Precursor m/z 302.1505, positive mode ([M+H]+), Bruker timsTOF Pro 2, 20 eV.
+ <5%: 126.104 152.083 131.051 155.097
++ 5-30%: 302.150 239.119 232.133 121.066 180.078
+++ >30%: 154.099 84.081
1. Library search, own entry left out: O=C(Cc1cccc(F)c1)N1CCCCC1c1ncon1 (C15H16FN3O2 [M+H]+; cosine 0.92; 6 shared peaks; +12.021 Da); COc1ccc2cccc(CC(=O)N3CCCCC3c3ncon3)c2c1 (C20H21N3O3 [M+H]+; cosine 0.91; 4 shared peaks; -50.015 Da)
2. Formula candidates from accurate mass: C16H19N3O3 (+1.9 ppm), C13H23ClF3NO (+4.0 ppm), C10H21F2N3O5 (-5.7 ppm), C16H19F4N (-7.1 ppm), C11H25F2N3S2 (-8.5 ppm); 30 CHNOPSFCl formulas within 10 ppm
3. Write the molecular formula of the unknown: C16H19N3O3
4. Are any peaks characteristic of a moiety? 84.081 = tetrahydropyridinium (piperidine type)
5. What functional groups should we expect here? amide, alcohol, benzene ring, piperidine
6. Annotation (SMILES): O=C(C(O)Cc1ccccc1)N1CCCCC1c1ncon1
